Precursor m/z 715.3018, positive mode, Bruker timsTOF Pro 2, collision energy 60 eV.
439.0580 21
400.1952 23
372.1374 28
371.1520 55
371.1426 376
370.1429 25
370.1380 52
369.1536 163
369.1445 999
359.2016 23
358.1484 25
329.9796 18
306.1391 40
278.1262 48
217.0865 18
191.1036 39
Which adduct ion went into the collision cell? [2M+Na]+
Uncharged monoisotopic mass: 346.1560
Formula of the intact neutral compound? C18H23ClN4O
Can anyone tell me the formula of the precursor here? C36H46Cl2N8NaO2+
Can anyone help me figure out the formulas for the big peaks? 369.1445 C18H23ClN4NaO+, 278.1262 C15H17N3NaO+
Structure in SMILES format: O=C(CCCn1cncn1)N1CCCCCC1c1ccc(Cl)cc1
